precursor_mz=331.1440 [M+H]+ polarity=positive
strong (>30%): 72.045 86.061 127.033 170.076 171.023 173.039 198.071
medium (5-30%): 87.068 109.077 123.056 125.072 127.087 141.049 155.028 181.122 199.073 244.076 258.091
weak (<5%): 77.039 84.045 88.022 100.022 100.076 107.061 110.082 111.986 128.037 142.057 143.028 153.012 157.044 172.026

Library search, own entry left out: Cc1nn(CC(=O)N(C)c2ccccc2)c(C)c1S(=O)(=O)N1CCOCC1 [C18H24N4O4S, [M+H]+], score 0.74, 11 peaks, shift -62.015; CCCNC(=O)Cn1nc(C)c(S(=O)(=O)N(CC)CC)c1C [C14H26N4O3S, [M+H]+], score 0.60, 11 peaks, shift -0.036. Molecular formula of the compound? C13H22N4O4S. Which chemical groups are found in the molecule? amide, sulfonamide, morpholine, pyrazole. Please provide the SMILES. Cc1nn(CC(=O)N(C)C)c(C)c1S(=O)(=O)N1CCOCC1. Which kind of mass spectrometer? Bruker timsTOF Pro 2. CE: 40 eV. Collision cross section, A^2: 178.0.
